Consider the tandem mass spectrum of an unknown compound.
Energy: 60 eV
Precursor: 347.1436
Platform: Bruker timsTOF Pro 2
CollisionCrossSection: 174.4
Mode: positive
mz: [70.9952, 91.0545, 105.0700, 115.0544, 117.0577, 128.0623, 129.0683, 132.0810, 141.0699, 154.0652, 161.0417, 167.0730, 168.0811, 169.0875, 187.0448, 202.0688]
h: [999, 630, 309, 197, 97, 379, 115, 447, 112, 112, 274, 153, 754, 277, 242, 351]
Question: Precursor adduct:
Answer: [M+H]+
Question: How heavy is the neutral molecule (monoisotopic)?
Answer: 346.1351
Question: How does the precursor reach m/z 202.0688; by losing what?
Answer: C6H11NO3
Question: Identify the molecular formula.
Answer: C18H22N2O3S
Question: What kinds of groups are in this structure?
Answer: ester, methoxy, tertiary amine, benzene ring, morpholine, thiazole
Question: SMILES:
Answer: COC(=O)C1CN(Cc2csc(CCc3ccccc3)n2)CCO1
